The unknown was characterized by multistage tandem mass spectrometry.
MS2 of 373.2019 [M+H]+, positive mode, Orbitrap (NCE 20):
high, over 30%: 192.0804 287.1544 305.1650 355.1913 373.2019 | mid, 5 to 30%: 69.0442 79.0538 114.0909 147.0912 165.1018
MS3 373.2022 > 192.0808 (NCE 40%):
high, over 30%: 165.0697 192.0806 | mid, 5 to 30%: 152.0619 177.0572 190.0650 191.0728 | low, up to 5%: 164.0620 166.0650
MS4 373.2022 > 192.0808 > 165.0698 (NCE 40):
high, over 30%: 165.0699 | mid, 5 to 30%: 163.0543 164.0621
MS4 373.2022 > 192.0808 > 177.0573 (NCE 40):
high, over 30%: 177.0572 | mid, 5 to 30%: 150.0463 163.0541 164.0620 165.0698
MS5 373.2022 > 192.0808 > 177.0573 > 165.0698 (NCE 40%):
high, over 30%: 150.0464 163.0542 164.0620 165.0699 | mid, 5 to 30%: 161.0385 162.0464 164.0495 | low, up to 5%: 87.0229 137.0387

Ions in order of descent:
C23H25N4O+ -(C9H15N3O)-> C14H10N+ -(CHN)-> C13H9+
C23H25N4O+ -(C9H15N3O)-> C14H10N+ -(CH3)-> C13H7N+
1. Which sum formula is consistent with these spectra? C23H24N4O
2. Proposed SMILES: N#Cc1ccccc1-c1ccc(CNC2CC(Cn3cccn3)CC2O)cc1
